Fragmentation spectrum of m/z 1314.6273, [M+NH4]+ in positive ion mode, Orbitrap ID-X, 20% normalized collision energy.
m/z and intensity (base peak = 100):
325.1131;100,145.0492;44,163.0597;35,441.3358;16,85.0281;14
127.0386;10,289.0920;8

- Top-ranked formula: C60H96O30
- Class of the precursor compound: Prenol lipids / Terpene glycosides
- Proposed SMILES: CC1(C)CCC2(C(=O)OC3OC(COC4OC(CO)C(O)C(O)C4OC4OC(CO)C(O)C(O)C4O)C(O)C(OC4OC(CO)C(O)C(O)C4O)C3O)CCC3(C)C(=CCC4C5(C)CCC(O)C(C)(C(=O)OC6OC(CO)C(O)C(O)C6O)C5CCC43C)C2C1
